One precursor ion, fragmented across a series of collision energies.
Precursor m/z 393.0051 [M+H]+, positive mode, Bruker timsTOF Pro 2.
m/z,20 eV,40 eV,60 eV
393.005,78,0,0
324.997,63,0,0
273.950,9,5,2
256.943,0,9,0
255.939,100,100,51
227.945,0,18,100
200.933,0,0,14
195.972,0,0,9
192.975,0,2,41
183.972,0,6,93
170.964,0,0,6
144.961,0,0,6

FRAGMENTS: 255.939 C10H4Cl2NOS+
FORMULA: C15H12Cl2F2N2O2S
SMILES: O=C(c1csc(-c2ccc(Cl)c(Cl)c2)n1)N1CCC(OC(F)F)C1
